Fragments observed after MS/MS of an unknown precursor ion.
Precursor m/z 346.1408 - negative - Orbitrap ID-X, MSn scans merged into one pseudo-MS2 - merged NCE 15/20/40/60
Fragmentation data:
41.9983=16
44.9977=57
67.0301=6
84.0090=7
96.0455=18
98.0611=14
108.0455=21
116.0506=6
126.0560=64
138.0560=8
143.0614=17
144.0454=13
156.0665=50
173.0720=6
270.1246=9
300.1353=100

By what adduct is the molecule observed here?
[M+HCOO]-
Formula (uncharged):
C16H19N3O3
Structure, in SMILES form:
O=C(NCC(O)c1ccc(-n2cccn2)cc1)C1CCOC1
